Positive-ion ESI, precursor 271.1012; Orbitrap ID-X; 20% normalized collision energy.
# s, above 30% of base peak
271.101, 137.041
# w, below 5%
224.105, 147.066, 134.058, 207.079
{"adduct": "[M+H]+", "neutral_mass": "270.0939", "precursor_ion": "C14H15N4S+", "fragments": "224.105 C13H12N4+; 137.041 C8H9S+", "formula": "C14H14N4S", "rdbe": "10", "groups": "aniline nitrogen; thioether; benzene ring; pyridine; pyrazole", "smiles": "CSc1ccc(CNc2cnc3[nH]ncc3c2)cc1"}
